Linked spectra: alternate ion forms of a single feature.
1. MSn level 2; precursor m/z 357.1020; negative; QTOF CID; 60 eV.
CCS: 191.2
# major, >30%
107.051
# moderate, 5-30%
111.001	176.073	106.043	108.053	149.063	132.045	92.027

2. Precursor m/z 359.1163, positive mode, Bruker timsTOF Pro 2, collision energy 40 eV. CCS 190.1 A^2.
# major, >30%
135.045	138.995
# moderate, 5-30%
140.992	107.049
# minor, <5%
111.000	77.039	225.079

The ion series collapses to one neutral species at 358.1093 from 357.1020 as [M-H]-; 358.1090 from 359.1163 as [M+H]+.
1. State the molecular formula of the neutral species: C19H19ClN2O3
2. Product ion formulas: from the [M+H]+ precursor, 138.995 C7H4ClO+, 135.045 C8H7O2+, 111.000 C6H4Cl+, 107.049 C7H7O+, 77.039 C6H5+
3. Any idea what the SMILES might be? C(=O)(c1ccc(C)cc1O)N1CCN(C(=O)c2ccc(Cl)cc2)CC1
